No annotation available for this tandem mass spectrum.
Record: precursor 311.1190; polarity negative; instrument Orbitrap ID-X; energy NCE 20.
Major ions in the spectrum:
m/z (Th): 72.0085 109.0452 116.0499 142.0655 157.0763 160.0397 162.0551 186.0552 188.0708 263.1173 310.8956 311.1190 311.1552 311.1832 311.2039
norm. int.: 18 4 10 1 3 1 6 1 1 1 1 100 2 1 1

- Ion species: [M-H]-
- Monoisotopic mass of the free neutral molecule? 312.1274
- Proposed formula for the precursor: C18H16FN2O2-
- Which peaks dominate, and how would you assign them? 162.0551 C9H8NO2-, 116.0499 C8H6N-, 109.0452 C7H6F-, 72.0085 C2H2NO2-
- Give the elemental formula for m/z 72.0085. C2H2NO2-
- Which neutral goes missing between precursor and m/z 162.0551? C9H8FN
- What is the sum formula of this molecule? C18H17FN2O2
- RDBE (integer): 11
- What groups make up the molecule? carboxylic acid, secondary amine, benzene ring, indole, aryl fluoride
- Annotated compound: N-(2-fluorobenzyl)tryptophan
- Translate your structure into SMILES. O=C(O)C(Cc1c[nH]c2ccccc12)NCc1ccccc1F
